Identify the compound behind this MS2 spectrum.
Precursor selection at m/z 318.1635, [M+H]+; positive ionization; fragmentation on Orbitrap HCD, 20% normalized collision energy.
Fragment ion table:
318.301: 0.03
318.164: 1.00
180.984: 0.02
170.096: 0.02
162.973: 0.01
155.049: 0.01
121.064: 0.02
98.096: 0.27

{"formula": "C17H23N3OS", "smiles": "C1CCCc2sc(NC(=O)CN3CCCCC3)c(C#N)c2C1"}
